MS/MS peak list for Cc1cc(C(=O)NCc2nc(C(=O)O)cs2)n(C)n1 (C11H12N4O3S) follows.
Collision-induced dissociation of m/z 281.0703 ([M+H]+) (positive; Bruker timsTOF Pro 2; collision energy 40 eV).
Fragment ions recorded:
* 123.056 100
* 152.083 20
* 121.077 8
* 138.067 6
* 109.077 6
* 95.061 4
* 166.992 4
* 154.056 4
